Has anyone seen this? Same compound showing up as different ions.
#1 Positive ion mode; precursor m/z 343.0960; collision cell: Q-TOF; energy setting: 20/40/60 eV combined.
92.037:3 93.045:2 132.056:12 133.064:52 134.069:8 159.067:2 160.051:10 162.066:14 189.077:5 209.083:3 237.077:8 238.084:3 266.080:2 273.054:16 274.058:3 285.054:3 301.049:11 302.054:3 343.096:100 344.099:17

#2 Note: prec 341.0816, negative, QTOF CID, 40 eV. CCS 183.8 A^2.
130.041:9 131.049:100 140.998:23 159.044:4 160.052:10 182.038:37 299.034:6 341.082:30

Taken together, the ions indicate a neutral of 342.0887 from 343.0960 as [M+H]+, 342.0889 from 341.0816 as [M-H]-.
Write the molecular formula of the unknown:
C17H15ClN4O2
Can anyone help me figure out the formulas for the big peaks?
from the [M+H]+ precursor, 301.049 C14H10ClN4O2+, 273.054 C13H10ClN4O+, 162.066 C8H8N3O+, 133.064 C9H9O+, 132.056 C7H6N3+
Translate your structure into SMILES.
c1c(C(=O)N2CC(C)Oc3ccc(Cl)cc32)cnc2[nH]c(C)nc12
